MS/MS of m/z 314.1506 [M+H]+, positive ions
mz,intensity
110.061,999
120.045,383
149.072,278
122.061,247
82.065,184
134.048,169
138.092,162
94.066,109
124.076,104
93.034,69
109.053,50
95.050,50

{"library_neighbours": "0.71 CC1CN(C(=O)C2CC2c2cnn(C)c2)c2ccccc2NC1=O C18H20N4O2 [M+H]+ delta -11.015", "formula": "C17H19N3O3", "smiles": "CCc1noc(CC)c1Cc1nc(-c2ccccc2OC)no1", "instrument": "Bruker timsTOF Pro 2", "collision_energy": "40 eV", "ccs": "170.2"}
